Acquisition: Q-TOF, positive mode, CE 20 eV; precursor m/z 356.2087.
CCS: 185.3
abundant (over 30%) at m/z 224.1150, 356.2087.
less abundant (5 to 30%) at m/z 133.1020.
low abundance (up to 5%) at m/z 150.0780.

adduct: [M+H]+
candidate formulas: C19H25N5O2 (+1.7 ppm), C14H25F4N5O (+5.3 ppm), C19H30FNO2S (+9.3 ppm); 34 CHNOPSFCl formulas within 10 ppm
formula: C19H25N5O2
smiles: C(O)C(CO)n1cnc2c(N(C)C(C)c3cc(C)ccc3C)ncnc21
